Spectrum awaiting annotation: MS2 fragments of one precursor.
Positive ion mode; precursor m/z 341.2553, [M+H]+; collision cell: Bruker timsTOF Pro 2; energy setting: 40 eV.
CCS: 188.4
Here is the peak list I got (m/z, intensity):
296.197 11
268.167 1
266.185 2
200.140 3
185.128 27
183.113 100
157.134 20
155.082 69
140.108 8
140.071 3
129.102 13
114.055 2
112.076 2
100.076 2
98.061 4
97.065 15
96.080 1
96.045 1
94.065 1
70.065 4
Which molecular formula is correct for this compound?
C17H32N4O3
Predicted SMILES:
CN(C)C1(CNC(=O)N2CCC(N3CCOCC3)C2)CCOCC1
